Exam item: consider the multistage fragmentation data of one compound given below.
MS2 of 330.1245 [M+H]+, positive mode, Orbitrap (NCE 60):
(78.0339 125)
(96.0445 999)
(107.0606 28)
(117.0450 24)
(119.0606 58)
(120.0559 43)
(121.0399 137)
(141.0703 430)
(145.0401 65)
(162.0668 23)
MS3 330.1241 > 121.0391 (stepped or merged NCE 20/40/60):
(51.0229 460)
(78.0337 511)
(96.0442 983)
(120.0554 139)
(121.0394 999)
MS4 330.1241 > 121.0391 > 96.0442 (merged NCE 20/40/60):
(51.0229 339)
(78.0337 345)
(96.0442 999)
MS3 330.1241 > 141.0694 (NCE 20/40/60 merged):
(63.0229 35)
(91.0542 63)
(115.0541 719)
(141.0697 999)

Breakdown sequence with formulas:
C20H16N3O2+ -(C9H7N3O2)-> C11H9+
1. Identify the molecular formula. C20H15N3O2
2. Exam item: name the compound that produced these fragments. 2-(NAPHTHALEN-1-YL)-N-[3-(PYRIDIN-2-YL)-1,2-OXAZOL-5-YL]ACETAMIDE
3. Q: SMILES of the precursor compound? O=C(Cc1cccc2ccccc12)Nc1cc(-c2ccccn2)no1
